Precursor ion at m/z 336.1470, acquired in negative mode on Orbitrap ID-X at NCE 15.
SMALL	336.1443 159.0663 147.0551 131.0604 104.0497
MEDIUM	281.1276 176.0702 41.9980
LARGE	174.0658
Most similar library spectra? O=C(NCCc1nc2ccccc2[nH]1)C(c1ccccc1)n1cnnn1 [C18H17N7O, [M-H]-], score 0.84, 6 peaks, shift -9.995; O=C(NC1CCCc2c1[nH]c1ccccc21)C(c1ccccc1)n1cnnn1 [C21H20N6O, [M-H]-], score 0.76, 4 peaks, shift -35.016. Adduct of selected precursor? [M-H]-. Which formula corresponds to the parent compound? C18H19N5O2. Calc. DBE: 12. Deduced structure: c1cccc(C(C(=O)NC(CO)Cc2ccccc2)n2cnnn2)c1.
